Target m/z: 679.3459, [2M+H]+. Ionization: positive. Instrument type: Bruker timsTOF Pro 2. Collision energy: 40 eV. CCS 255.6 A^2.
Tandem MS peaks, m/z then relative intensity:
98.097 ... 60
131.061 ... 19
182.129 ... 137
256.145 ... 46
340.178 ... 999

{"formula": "C18H21N5O2", "precursor_ion": "C36H43N10O4+", "fragments": "340.178 C18H22N5O2+; 256.145 C15H18N3O+; 182.129 C9H16N3O+; 98.097 C6H12N+", "smiles": "c1ccnc2[nH]cc(CC(=O)N3CCCCCC3c3noc(C)n3)c12"}
